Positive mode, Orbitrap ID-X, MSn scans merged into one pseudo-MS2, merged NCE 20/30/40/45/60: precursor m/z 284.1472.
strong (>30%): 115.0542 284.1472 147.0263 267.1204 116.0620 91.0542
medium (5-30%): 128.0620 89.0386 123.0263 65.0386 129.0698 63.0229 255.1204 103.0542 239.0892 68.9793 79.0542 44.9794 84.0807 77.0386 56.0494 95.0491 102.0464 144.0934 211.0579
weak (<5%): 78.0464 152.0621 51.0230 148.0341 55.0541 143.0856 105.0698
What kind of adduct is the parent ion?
[M+H]+
What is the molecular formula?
C18H21NS
rdbe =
9
Assigned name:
Tedatioxetine
Elucidated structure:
Cc1ccc(Sc2ccccc2C2CCNCC2)cc1
